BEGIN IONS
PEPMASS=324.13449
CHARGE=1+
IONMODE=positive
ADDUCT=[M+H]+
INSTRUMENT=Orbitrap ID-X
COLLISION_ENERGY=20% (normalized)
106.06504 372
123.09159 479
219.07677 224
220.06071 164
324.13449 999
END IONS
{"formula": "C18H17N3O3", "fragments": "219.07677 C11H11N2O3+, 123.09159 C7H11N2+, 106.06504 C7H8N+", "smiles": "COc1ccc2c(=O)c(C(=O)NCCc3ccccn3)c[nH]c2c1"}
